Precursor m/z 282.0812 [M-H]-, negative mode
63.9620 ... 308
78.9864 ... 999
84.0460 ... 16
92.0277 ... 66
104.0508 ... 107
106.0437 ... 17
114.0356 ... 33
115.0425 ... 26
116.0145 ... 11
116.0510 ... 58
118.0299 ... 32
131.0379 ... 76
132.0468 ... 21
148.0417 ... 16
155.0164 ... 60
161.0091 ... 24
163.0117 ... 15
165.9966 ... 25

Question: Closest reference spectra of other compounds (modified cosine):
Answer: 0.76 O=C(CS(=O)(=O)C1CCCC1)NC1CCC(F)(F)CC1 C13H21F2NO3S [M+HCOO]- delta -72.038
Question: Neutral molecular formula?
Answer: C13H17NO4S
Question: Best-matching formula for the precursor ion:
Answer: C13H16NO4S-
Question: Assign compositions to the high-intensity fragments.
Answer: 131.0379 C8H5NO-, 104.0508 C7H6N-, 92.0277 C6H4O-, 78.9864 CH3O2S-, 63.9620 O2S-
Question: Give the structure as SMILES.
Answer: O=C(NCc1cccc(S(C)(=O)=O)c1)C1(C)COC1
Question: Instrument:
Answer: Bruker timsTOF Pro 2
Question: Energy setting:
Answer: 60 eV
